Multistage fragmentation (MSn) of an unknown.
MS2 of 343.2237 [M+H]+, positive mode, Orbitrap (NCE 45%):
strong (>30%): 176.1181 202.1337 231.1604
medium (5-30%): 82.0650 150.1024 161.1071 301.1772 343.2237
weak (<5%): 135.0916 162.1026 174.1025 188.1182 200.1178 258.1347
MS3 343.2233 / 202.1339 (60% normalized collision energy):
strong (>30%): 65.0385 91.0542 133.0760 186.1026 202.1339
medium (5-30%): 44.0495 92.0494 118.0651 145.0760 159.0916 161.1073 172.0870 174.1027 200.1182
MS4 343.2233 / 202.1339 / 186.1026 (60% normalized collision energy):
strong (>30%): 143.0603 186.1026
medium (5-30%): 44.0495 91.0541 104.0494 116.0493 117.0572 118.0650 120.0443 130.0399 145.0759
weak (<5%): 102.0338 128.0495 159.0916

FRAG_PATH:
C18H27N6O+, minus C6H11N3O gives C12H16N3+, minus CH4 gives C11H12N3+
{"formula": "C18H26N6O", "smiles": "Cc1nc2c(c(N3CCN(Cc4nc(C(C)C)no4)CC3)n1)CCC2"}
